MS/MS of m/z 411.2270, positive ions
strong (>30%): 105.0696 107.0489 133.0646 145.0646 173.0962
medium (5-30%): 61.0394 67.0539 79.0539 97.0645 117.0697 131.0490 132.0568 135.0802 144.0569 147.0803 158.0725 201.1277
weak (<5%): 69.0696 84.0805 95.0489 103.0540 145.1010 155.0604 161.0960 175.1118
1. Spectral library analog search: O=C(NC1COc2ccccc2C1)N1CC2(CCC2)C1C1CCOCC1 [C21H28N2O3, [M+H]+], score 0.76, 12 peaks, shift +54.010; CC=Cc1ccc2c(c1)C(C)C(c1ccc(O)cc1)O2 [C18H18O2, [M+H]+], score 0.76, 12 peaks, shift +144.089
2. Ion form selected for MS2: [M+H]+
3. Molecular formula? C24H30N2O4
4. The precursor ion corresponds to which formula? C24H31N2O4+
5. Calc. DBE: 11
6. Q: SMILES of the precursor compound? CCOc1ccc(C2(CNC(=O)NC3CCc4c(O)cccc43)CCOCC2)cc1
7. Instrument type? Orbitrap ID-X
8. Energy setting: NCE 60%
